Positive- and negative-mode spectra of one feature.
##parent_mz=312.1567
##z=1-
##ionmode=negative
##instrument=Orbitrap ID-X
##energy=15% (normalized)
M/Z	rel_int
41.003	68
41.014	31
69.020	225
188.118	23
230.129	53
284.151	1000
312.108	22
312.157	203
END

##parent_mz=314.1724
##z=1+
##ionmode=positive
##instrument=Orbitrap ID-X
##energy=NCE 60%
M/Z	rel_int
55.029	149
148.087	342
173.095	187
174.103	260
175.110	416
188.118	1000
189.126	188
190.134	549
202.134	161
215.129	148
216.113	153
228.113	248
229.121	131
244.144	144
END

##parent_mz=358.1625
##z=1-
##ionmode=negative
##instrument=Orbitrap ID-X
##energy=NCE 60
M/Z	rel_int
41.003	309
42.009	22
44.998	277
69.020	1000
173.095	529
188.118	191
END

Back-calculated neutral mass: 313.1640 from 312.1567 as [M-H]-, 313.1651 from 314.1724 as [M+H]+, 313.1643 from 358.1625 as [M+HCOO]-.
1. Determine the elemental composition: C15H19N7O
2. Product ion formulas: from the [M+HCOO]- precursor, 69.020 CHN4-; 41.003 C2HO-
3. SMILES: C(=O)(CCn1cnnn1)Nc1ccc2c(c1)nc(C(C)C)n2C
